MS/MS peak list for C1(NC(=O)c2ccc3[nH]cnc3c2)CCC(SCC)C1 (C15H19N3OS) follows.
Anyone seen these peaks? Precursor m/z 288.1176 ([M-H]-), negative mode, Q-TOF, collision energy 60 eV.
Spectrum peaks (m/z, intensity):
117.046 100
116.038 100
186.068 26
142.041 26
115.031 20
160.052 18
143.062 11
226.098 9
CCS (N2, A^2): 177.4
